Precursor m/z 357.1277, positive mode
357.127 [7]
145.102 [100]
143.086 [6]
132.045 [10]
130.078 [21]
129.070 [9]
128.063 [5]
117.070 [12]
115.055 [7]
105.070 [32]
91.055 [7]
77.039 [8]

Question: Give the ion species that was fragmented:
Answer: [M+H]+
Question: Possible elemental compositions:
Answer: C19H20N2O3S (+2.7 ppm), C11H24N4O5S2 (+4.5 ppm), C16H16N6O4 (-8.1 ppm); 99 CHNOPSFCl formulas within 10 ppm
Question: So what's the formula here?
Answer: C19H20N2O3S
Question: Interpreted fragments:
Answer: 145.102 C11H13+, 132.045 C8H6NO+, 130.078 C10H10+, 117.070 C9H9+, 105.070 C8H9+
Question: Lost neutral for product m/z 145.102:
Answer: C8H8N2O3S
Question: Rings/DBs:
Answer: 11
Question: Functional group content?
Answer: sulfonamide, benzene ring, pyrrolidine
Question: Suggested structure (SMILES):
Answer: Cc1cccc(C2CCCN2S(=O)(=O)Cc2noc3ccccc23)c1
Question: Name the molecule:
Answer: 3-({[2-(3-methylphenyl)pyrrolidin-1-yl]sulfonyl}methyl)-1,2-benzoxazole
Question: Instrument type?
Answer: Bruker timsTOF Pro 2
Question: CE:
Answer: 20/40/60 eV combined
Question: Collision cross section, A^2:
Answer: 176.5
